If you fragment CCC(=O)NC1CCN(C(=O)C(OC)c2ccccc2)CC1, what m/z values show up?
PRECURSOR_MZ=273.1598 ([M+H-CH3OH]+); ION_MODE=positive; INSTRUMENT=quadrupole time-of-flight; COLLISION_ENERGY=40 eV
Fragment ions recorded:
**abundant (30-100%)** 91.0545 [C7H7+], 132.0448 [C8H6NO+], 140.1069 [C8H14NO+], 146.0603 [C9H8NO+], 200.1073 [C13H14NO+]
**less abundant (5-30%)** 82.0655 [C5H8N+], 118.0652 [C8H8N+], 131.0495 [C9H7O+], 144.0450 [C9H6NO+], 158.0609 [C10H8NO+], 172.0761 [C11H10NO+]
Collision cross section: 163.7
